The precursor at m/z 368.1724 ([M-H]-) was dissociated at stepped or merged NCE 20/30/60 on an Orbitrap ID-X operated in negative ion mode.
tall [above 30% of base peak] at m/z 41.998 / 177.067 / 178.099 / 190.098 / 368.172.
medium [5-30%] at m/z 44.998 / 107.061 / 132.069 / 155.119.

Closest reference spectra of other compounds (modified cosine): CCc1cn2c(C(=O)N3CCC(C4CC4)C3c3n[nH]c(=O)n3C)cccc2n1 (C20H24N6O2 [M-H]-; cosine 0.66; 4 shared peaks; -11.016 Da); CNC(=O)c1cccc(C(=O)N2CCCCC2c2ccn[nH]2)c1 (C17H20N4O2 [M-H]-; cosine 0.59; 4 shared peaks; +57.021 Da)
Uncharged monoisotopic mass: 369.1801
Empirical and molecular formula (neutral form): C19H23N5O3
Q: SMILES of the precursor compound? c1c(C(=O)N2CCC(C3CC3)C2c2n[nH]c(=O)n2C)cnc2c1CCOC2
